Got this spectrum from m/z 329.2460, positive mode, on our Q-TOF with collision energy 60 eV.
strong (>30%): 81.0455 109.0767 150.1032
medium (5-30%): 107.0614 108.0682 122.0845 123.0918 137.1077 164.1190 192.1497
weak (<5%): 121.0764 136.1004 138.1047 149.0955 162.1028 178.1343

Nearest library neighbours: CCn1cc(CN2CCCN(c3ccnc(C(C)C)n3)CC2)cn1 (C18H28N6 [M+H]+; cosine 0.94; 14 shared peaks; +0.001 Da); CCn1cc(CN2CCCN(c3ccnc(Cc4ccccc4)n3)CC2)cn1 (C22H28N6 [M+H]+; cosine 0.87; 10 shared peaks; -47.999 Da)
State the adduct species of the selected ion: [M+H]+
Formula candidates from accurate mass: C17H32F4O (-0.6 ppm), C20H31F3 (+2.9 ppm), C18H28N6 (+3.6 ppm), C19H33FO3 (-8.1 ppm); 10 CHNOPSFCl formulas within 10 ppm
Candidate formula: C18H28N6
Which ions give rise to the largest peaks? 164.1190 C9H14N3+, 150.1032 C8H12N3+, 137.1077 C8H13N2+, 123.0918 C7H11N2+, 122.0845 C7H10N2+, 109.0767 C6H9N2+, 107.0614 C6H7N2+, 81.0455 C4H5N2+
Structure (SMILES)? CCc1cc(N2CCCN(Cc3cnn(CC)c3)CC2)nc(C)n1
Exam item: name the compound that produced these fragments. 1-[(1-ethyl-1H-pyrazol-4-yl)methyl]-4-(6-ethyl-2-methylpyrimidin-4-yl)-1,4-diazepane
